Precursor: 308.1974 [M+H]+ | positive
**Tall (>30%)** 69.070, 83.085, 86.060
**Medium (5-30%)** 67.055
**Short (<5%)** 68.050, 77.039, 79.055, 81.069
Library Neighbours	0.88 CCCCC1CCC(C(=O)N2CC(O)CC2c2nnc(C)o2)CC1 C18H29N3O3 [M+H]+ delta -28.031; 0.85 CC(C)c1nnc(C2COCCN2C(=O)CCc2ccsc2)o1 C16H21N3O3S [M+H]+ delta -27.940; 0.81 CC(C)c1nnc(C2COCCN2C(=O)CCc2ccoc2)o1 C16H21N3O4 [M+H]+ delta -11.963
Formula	C16H25N3O3
Fragments	86.060 C4H8NO+; 83.085 C6H11+; 69.070 C5H9+; 67.055 C5H7+
Name	2-(cyclopentylmethyl)-1-[3-(1,2,4-oxadiazol-3-yl)morpholin-4-yl]butan-1-one
Smiles	CCC(CC1CCCC1)C(=O)N1CCOCC1c1ncon1
Instrument	Bruker timsTOF Pro 2
Collision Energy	60 eV
Ccs	170.6
